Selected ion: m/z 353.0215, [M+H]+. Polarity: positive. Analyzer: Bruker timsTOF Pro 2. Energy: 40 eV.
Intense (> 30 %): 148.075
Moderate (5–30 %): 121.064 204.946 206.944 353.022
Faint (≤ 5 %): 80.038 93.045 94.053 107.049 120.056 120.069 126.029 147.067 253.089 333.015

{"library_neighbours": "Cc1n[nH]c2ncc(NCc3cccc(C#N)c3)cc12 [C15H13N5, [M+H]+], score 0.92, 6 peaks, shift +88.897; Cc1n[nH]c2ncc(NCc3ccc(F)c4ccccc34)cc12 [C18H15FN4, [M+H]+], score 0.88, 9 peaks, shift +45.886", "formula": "C14H11BrF2N4", "precursor_ion": "C14H12BrF2N4+", "fragments": "333.015 C14H11BrFN4+, 204.946 C7H4BrF2+, 148.075 C7H8N4+, 120.056 C6H6N3+", "neutral_losses": "FH (hydrogen fluoride) to 333.015", "smiles": "Cc1n[nH]c2ncc(NCc3ccc(Br)c(F)c3F)cc12"}
